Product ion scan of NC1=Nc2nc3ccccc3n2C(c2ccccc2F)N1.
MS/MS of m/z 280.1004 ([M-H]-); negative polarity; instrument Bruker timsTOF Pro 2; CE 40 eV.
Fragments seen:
[
Mz 117.045 Int 0.048 C7H5N2-
Mz 132.057 Int 1.000
Mz 156.043 Int 0.029 C8H4N4-
Mz 157.052 Int 0.650 C8H5N4-
Mz 218.072 Int 0.075 C14H8N3-
Mz 233.083 Int 0.056
Mz 260.095 Int 0.034 C15H10N5-
]
